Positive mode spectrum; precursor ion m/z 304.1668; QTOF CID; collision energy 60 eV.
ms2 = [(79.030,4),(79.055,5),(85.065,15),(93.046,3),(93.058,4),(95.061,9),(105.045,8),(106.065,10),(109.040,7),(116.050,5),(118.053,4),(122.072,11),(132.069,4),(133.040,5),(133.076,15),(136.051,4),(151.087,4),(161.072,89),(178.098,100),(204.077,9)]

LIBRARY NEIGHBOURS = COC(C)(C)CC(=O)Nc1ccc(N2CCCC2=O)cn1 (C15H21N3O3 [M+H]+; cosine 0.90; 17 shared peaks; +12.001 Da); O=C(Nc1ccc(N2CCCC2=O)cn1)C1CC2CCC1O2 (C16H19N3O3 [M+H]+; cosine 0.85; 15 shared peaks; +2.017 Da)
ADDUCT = [M+H]+
CANDIDATE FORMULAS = C15H26ClNO3 (-2.0 ppm), C10H23F2N3O5 (-3.5 ppm), C16H21N3O3 (+4.1 ppm), C14H23F2N3S (+4.8 ppm), C12H25F3NO2P (+6.7 ppm); 22 CHNOPSFCl formulas within 10 ppm
FORMULA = C16H21N3O3
GROUPS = amide, lactam, pyridine
NAME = 2-(oxan-2-yl)-N-[5-(2-oxopyrrolidin-1-yl)pyridin-2-yl]acetamide
SMILES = O=C(CC1CCCCO1)Nc1ccc(N2CCCC2=O)cn1
